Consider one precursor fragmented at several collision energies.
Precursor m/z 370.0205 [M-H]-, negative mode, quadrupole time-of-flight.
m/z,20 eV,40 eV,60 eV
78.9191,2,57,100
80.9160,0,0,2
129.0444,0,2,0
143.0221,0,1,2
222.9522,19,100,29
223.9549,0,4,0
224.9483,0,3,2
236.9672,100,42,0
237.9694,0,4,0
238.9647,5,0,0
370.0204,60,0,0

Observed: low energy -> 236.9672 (C9H6BrN2O-) base peak; high energy -> 78.9191 (Br-) base peak.
1. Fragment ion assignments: 236.9672 C9H6BrN2O-; 222.9522 C8H4BrN2O-; 78.9191 Br-
2. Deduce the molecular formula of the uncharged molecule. C17H14BrN3O2
3. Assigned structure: Cc1ccccc1NC(=O)Cn1cnc2ccc(Br)cc2c1=O
